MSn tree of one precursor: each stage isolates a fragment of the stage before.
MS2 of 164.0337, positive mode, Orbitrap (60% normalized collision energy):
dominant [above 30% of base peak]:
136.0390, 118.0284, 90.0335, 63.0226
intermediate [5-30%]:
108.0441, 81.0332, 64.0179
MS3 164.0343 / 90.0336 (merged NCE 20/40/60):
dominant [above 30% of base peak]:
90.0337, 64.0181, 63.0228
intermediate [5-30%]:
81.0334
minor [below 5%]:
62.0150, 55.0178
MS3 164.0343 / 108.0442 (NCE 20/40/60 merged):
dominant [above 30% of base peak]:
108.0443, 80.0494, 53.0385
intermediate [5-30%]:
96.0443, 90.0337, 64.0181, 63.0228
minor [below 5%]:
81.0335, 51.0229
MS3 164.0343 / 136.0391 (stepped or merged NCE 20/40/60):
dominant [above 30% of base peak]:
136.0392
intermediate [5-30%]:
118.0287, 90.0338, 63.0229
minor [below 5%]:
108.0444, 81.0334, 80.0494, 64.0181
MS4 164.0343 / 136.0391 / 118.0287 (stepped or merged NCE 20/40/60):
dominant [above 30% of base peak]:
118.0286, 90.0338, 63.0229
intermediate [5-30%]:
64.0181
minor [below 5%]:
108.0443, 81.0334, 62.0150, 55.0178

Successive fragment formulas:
C8H6NO3+, minus C2H2O3 gives C6H4N+
C8H6NO3+, minus C2O2 gives C6H6NO+
C8H6NO3+, minus CO gives C7H6NO2+, minus H2O gives C7H4NO+
- Ion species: [M+H]+
- Write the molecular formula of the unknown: C8H5NO3
- Can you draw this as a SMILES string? O=C(O)c1nccc2occc12
